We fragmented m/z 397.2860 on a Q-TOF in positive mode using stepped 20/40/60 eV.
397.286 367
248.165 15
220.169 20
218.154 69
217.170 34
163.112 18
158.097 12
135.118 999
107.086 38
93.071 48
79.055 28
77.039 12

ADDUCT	[M+H]+
NEUTRAL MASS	396.2777
FORMULA	C25H36N2O2
FRAGMENTS	218.154 C14H20NO+; 217.170 C14H21N2+; 135.118 C10H15+; 107.086 C8H11+; 93.071 C7H9+
SMILES	Cc1cccc(C(C)C)c1NC(=O)CCCNC(=O)C12CC3CC(CC(C3)C1)C2
NAME	4-[(adamantan-1-yl)formamido]-N-[2-methyl-6-(propan-2-yl)phenyl]butanamide
